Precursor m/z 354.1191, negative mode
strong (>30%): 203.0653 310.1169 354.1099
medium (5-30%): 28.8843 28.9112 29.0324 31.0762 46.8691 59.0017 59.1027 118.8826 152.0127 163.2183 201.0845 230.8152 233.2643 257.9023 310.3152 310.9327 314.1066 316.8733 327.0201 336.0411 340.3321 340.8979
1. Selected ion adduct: [M-H]-
2. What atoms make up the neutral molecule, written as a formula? C15H16F3N5O2
3. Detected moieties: amide, pyrazole, pyrimidine, trifluoromethyl
4. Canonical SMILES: CC1Cc2c(C(=O)NCc3nccc(C(F)(F)F)n3)n[nH]c2C(C)O1
5. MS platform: Bruker timsTOF Pro 2
6. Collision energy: stepped 20/40/60 eV
7. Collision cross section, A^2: 194.8
